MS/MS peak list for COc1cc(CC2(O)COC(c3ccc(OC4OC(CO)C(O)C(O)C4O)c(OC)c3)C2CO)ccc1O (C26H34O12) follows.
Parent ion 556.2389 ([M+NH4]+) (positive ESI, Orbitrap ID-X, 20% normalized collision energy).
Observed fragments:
intense (above 30% of base peak): 341.1381 | moderate (5-30%): 137.0596	163.0753	175.0754	187.0754	189.0910	217.0860	311.1278	323.1277 | faint (below 5%): 205.0858	235.0963	291.1018
